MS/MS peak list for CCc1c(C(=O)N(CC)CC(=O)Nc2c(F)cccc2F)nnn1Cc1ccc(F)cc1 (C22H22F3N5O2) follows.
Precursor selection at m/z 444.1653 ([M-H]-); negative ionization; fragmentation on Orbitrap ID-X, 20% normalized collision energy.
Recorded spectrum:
strong (above 30% of base peak): 136.0199, 204.0824
medium (5-30%): 126.0355, 271.1247, 325.1154, 424.1592, 444.1653
weak (below 5%): 191.0618
